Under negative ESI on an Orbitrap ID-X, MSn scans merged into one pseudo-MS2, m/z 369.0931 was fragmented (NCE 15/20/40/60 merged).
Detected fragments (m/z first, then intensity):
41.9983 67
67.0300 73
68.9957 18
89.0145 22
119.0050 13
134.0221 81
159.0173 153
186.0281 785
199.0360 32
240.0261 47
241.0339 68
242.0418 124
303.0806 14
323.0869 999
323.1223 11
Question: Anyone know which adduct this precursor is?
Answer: [M+HCOO]-
Question: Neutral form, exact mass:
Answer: 324.0946
Question: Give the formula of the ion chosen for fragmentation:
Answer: C14H12F3N6O3-
Question: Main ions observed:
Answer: 323.0869 C13H10F3N6O-, 186.0281 C7H3F3N3-, 67.0300 C3H3N2-
Question: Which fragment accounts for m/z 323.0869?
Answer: C13H10F3N6O-
Question: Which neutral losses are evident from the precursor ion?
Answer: CH2O2 (formic acid from the adduct) to 323.0869
Question: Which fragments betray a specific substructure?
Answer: 41.9983 = cyanate
Question: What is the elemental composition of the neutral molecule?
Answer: C13H11F3N6O
Question: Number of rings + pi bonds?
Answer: 10
Question: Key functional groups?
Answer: amide, pyridine, imidazole, trifluoromethyl
Question: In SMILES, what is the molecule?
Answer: c1cn(CC(=O)NCc2nnc3cc(C(F)(F)F)ccn23)cn1
